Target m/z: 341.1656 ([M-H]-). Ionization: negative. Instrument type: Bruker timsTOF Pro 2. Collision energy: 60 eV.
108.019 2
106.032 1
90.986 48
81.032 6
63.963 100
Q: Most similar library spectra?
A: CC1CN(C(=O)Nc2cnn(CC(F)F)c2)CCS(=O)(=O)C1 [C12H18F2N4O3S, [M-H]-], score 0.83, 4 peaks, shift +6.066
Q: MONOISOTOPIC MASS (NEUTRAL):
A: 342.1726
Q: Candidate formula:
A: C15H26N4O3S
Q: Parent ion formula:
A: C15H25N4O3S-
Q: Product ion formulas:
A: 90.986 C2H3O2S-, 63.963 O2S-
Q: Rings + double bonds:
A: 5
Q: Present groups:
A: sulfone, urea, pyrazole
Q: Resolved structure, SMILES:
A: CC(C)(C)n1cc(NC(=O)N2CCC(C)(C)S(=O)(=O)CC2)cn1
